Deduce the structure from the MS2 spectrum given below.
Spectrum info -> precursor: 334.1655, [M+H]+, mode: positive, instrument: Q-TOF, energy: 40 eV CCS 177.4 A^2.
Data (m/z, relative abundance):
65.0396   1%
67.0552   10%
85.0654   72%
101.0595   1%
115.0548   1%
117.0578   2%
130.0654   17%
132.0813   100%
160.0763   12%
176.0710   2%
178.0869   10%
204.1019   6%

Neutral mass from [M+H]+: 334.1655 - 1.0073 = 333.1582 Da.
Elemental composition C18H23NO5 (+1.8 ppm, RDBE 8), picked from 37 formulas within 10 ppm.
Proposed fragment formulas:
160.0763 C10H10NO+, loss of C8H14O4
132.0813 C9H10N+, loss of C9H14O5
130.0654 C9H8N+, loss of C9H16O5
85.0654 C5H9O+, loss of C13H15NO4
67.0552 C5H7+, loss of C13H17NO5
Putative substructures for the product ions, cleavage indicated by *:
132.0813 *C1c2ccccc2CCN1*
130.0654 *C1c2ccccc2CCN1*
85.0654 *CC1CCCO1
It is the C18H23NO5 compound drawn as CC(OCC1CCCO1)C(=O)N1CCc2ccccc2C1C(=O)O.
